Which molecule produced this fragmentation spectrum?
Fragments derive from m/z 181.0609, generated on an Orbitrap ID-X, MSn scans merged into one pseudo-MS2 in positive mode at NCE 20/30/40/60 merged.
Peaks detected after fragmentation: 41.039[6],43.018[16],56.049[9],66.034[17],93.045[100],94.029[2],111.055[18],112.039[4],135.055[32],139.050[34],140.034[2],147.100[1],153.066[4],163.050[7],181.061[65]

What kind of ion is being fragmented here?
[M+H]+
What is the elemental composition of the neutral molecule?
C8H8N2O3
Any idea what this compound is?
6-Acetamidopicolinic acid
Structure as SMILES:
CC(=O)Nc1cccc(C(=O)O)n1
